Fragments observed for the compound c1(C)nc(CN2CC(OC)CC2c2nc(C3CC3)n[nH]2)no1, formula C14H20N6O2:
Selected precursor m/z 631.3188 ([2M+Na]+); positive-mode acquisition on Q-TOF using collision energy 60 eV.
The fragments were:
strong (>30%): 221.1401 327.1542
medium (5-30%): 136.0892 160.0862 219.1247
Ion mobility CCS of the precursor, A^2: 235.5
